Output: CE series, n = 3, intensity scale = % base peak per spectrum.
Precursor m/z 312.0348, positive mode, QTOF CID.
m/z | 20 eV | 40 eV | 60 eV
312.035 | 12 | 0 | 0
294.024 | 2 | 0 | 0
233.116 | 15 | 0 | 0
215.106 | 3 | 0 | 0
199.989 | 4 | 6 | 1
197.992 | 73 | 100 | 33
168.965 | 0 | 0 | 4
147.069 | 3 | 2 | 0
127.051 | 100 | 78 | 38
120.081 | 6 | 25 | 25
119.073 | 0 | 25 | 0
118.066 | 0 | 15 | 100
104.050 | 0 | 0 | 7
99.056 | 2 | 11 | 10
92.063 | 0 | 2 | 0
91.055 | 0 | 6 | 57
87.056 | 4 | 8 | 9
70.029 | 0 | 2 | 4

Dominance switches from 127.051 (C5H7N2O2+) to 118.066 (C8H8N+) across the collision energy range.
1. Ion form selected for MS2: [M+H]+
2. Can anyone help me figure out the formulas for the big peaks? 233.116 C12H15N3O2+, 197.992 C8H9BrN+, 127.051 C5H7N2O2+, 120.081 C8H10N+, 119.073 C8H9N+, 118.066 C8H8N+, 99.056 C4H7N2O+, 91.055 C7H7+
3. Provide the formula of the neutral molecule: C12H14BrN3O2
4. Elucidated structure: Cc1ccc(Br)c(NCC(=O)N2CCNC2=O)c1
